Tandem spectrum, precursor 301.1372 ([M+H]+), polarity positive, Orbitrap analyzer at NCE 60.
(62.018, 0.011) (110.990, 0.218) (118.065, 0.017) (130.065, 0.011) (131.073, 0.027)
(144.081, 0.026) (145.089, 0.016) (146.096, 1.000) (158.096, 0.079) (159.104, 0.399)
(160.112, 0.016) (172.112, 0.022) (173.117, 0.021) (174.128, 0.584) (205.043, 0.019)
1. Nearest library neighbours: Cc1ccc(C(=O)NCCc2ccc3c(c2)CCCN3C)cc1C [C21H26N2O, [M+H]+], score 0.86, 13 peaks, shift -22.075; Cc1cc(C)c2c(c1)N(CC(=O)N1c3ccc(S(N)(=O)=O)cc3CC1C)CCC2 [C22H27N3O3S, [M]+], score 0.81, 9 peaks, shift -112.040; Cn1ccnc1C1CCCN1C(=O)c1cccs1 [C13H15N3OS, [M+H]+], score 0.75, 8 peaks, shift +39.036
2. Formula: C17H20N2OS
3. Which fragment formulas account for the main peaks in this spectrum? 174.128 C12H16N+; 159.104 C11H13N+; 158.096 C11H12N+; 146.096 C10H12N+; 110.990 C5H3OS+
4. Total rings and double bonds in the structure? 9
5. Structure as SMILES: CN1CCCc2cc(CCNC(=O)c3cccs3)ccc21
